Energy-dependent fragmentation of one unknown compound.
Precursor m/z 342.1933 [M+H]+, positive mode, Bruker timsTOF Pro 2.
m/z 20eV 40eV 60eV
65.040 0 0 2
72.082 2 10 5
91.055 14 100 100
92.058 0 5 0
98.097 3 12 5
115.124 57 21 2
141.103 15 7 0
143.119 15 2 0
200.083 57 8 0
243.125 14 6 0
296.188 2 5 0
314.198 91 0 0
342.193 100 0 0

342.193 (C18H24N5O2+) is most intense at low collision energy but is overtaken by 91.055 (C7H7+) at high collision energy.
Q: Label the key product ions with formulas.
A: 314.198 C17H24N5O+, 243.125 C13H15N4O+, 200.083 C11H10N3O+, 143.119 C7H15N2O+, 141.103 C7H13N2O+, 115.124 C6H15N2+, 98.097 C6H12N+, 91.055 C7H7+
Q: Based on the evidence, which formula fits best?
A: C18H23N5O2
Q: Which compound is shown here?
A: N-(1-benzyl-1H-pyrazol-3-yl)-3-oxo-2-(propan-2-yl)piperazine-1-carboxamide
Q: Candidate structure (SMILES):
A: CC(C)C1C(=O)NCCN1C(=O)Nc1ccn(Cc2ccccc2)n1
